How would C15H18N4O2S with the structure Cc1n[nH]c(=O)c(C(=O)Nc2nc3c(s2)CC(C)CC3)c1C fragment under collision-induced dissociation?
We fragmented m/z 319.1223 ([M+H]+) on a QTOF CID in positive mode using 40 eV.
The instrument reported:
- high, 30-100%: 169.080 [C8H13N2S+], 151.051 [C7H7N2O2+]
- mid, 5-30%: 95.050, 301.113 [C15H17N4OS+]
- low, 0-5%: 127.033 [C5H7N2S+], 195.059 [C9H11N2OS+], 319.123 [C15H19N4O2S+], 77.039
Ion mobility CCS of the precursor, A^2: 174.4
